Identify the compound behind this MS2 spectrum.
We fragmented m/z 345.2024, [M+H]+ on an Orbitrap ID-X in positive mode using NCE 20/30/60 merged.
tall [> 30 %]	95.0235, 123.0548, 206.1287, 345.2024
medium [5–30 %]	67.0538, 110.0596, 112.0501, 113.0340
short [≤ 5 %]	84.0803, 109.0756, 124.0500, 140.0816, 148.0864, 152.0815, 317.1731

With [M+H]+ as the ion type, we get M = 345.2024 - 1.0073 = 344.1951.
How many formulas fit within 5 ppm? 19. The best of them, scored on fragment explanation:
C12H25ClN10 -0.3 ppm, 27%
C16H28N2O6 +1.1 ppm, 93%
C17H32N2OS2 -1.4 ppm, 66%
C17H24N6O2 -2.8 ppm, 99%
C19H27F3O2 -3.5 ppm, 23%
Note: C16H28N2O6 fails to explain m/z 112.0501, but C17H24N6O2 accounts for it as C4H6N3O+.
The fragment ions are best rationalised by C17H24N6O2 (delta -2.8 ppm, RDBE 9).
With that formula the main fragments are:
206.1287 C11H16N3O+, loss of C6H9N3O
123.0548 C6H7N2O+, loss of C11H18N4O
110.0596 C6H8NO+, loss of C11H17N5O
95.0235 C4H3N2O+, loss of C13H22N4O
67.0538 C5H7+, loss of C12H18N6O2
Each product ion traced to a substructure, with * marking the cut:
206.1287 *C1CCN(C(=O)c2ccnn2CC)CC1
110.0596 *C(=O)N1CCC(*)CC1
The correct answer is 3-ETHOXY-N-[1-(1-ETHYL-1H-PYRAZOLE-5-CARBONYL)PIPERIDIN-4-YL]PYRAZIN-2-AMINE, C17H24N6O2, SMILES CCOc1nccnc1NC1CCN(C(=O)c2ccnn2CC)CC1.
